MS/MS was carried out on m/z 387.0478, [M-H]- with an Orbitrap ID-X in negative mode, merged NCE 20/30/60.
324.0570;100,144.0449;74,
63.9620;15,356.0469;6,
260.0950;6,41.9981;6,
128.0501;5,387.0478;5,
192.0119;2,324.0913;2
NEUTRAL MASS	388.0551
FORMULA	C18H16N2O4S2
FRAGMENTS	324.0570 C17H12N2O3S-, 128.0501 C9H6N-, 63.9620 O2S-, 41.9981 CNO-
DIAGNOSTIC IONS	41.9981 = cyanate
RDBE	12
SMILES	C[S+]([O-])Cc1cccc(C(=O)NS(=O)(=O)c2cccc3ncccc23)c1
